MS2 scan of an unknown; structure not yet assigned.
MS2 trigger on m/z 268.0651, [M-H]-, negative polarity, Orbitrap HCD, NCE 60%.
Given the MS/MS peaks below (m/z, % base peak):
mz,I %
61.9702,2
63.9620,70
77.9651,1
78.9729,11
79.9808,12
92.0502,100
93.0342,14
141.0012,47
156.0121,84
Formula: C12H15NO4S
Smiles: O=C(O)C1(NS(=O)(=O)c2ccccc2)CCCC1
Name: 1-[(phenylsulfonyl)amino]cyclopentanecarboxylic acid
